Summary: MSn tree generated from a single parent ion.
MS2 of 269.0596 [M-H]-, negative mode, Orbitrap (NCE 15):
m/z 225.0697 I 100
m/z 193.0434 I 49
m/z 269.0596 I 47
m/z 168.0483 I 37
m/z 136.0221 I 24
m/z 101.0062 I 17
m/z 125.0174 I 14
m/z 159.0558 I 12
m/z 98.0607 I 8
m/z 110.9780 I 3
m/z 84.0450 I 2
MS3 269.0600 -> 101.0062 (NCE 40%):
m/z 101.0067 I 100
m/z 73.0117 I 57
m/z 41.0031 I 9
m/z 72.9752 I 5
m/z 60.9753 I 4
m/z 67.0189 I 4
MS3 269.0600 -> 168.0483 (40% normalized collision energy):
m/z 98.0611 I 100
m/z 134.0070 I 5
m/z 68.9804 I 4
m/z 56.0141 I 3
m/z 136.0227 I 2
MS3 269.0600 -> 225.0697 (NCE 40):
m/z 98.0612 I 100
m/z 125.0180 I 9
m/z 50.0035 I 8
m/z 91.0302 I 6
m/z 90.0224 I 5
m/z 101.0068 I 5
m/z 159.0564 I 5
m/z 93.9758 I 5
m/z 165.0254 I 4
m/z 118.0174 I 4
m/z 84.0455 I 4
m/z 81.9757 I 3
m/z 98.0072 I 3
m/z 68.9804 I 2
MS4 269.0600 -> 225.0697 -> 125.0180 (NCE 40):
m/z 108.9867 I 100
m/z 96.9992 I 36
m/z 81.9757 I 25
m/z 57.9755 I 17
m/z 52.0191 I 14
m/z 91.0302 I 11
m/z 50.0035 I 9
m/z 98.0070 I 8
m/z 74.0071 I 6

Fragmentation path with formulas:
C11H13N2O4S- -(CO2)-> C10H13N2O2S- -(C5H8O2)-> C5H5N2S-
Based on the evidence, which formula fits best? C11H14N2O4S
Q: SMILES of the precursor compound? COc1nscc1CN(C)C(=O)C1(C(=O)O)CC1
